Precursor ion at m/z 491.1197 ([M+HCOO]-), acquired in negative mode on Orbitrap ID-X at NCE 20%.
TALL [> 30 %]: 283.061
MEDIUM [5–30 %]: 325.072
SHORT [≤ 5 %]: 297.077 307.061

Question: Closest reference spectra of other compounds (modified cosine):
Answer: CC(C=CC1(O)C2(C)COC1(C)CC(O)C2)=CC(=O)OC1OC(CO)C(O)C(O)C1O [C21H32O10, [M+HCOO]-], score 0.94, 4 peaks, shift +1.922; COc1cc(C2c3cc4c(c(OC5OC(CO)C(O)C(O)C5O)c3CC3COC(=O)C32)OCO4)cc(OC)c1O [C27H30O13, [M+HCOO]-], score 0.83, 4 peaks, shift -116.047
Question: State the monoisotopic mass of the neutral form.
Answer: 446.1213
Question: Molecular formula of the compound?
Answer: C22H22O10
Question: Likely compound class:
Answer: Anthracenes
Question: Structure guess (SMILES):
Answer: OC1C(CO)OC(Oc2cc(OC)cc3c2C(=O)c2c(O)cc(C)cc2C3=O)C(O)C1O
Question: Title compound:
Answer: Rheochrysin
